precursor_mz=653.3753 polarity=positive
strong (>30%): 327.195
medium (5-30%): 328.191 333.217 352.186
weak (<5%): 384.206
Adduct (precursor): [2M+H]+. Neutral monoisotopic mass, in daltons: 326.1855. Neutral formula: C17H22N6O. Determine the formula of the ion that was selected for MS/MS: C34H45N12O2+. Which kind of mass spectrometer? Bruker timsTOF Pro 2. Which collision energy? stepped 20/40/60 eV. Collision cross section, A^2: 246.2.
